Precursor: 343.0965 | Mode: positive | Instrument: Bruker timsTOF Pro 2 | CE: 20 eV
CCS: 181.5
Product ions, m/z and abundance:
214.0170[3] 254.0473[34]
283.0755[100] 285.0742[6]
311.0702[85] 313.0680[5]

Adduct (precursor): [M+H]+
Best-fit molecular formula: C14H18N2O6S
What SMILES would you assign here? COC(=O)c1cc(S(=O)(=O)N2CCCC2)ccc1OCC(N)=O
What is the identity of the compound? methyl 2-(carbamoylmethoxy)-5-(pyrrolidine-1-sulfonyl)benzoate
